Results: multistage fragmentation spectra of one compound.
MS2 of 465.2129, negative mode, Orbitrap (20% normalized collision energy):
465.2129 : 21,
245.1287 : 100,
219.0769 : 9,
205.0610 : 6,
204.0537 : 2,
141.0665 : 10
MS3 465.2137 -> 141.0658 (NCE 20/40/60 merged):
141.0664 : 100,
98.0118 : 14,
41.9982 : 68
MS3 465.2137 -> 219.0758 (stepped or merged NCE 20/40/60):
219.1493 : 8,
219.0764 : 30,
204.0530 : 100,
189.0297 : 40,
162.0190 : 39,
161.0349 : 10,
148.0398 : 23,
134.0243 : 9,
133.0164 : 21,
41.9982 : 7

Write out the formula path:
C25H29N4O5- -(C14H18N2O2)-> C11H11N2O3-
PRECURSOR_TYPE: [M-H]-
Which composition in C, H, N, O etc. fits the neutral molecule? C25H30N4O5
Assigned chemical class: Carboxylic acids and derivatives / Amino acids, peptides, and analogues
Assigned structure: COc1cc2ncn(CC(=O)NC(C(=O)NCCc3ccccc3)C(C)C)c(=O)c2cc1OC
